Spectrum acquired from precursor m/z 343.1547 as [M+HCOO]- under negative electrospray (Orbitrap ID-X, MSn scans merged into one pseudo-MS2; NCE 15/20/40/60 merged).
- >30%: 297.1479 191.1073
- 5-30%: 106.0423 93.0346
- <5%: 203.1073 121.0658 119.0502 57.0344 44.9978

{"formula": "C19H22O3", "fragments": "297.1479 C19H21O3-; 191.1073 C12H15O2-; 106.0423 C7H6O-", "class": "Diarylheptanoids / Linear diarylheptanoids", "np_class": "Shikimates and Phenylpropanoids > Diarylheptanoids", "smiles": "O=C(CCCCc1ccc(O)cc1)CCc1ccc(O)cc1", "name": "Acerogenin G", "reported_from": "Parthenocissus tricuspidata, Curcuma kwangsiensis and 1 more"}
